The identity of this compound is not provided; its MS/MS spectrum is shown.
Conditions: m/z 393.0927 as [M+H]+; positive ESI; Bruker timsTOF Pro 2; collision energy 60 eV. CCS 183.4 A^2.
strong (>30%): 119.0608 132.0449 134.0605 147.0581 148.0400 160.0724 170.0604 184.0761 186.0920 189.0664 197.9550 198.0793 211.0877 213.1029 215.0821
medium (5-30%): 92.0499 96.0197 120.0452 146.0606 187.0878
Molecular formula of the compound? C17H21BrN4O2
Suggested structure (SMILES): CC1(C)CN(C(=O)c2cn(C(C)(C)C)nn2)c2ccc(Br)cc2O1
